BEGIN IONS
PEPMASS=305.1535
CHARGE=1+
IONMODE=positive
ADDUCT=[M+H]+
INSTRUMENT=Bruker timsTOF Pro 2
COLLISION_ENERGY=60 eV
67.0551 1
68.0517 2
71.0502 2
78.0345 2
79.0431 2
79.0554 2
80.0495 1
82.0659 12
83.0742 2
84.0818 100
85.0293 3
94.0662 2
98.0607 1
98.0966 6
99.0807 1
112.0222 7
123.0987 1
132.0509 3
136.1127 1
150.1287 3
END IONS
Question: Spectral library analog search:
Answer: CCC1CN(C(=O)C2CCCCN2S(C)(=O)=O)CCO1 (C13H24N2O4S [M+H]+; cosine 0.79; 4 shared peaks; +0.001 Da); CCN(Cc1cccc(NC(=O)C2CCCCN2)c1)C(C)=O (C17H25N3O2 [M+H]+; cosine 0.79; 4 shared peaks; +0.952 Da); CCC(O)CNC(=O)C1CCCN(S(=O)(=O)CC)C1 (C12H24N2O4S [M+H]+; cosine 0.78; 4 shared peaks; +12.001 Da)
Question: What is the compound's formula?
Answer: C13H24N2O4S
Question: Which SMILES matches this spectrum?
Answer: CNC(=O)C1CCCCN1S(=O)(=O)C1(CCOC)CC1
Question: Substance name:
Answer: 1-{[1-(2-methoxyethyl)cyclopropyl]sulfonyl}-N-methylpiperidine-2-carboxamide
